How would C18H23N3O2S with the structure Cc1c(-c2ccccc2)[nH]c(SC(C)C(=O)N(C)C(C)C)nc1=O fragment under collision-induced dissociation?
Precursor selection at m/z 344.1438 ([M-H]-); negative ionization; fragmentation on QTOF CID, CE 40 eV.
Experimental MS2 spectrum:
# +++ over 30%
217.0445 [C11H9N2OS-]	243.0602 [C13H11N2OS-]
# ++ 5 to 30%
185.0721 [C11H9N2O-]	215.0275 [C11H7N2OS-]	228.0488 [C13H10NOS-]	271.0558 [C14H11N2O2S-]
# + up to 5%
209.0725	237.0666
